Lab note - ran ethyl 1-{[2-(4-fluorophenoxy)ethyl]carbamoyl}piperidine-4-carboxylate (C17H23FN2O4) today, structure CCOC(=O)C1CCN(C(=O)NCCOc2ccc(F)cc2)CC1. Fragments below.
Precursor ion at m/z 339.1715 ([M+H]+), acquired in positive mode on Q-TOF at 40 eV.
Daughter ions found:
84.0811 100
110.0608 27
112.0764 78
112.1132 14
128.0713 65
156.1028 24
158.1183 31
199.1086 20
Ion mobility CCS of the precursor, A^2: 183.8
